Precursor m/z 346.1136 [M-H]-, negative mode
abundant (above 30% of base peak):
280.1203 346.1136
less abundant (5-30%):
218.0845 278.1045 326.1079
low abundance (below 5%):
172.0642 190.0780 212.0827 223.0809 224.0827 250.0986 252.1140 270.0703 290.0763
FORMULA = C16H18FN5OS
PRECURSOR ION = C16H17FN5OS-
SMILES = CSC1(C(=O)Nc2cc(-n3nnnc3C3CC3)ccc2F)CCC1
INSTRUMENT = Bruker timsTOF Pro 2
COLLISION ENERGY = 20 eV
CCS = 180.7
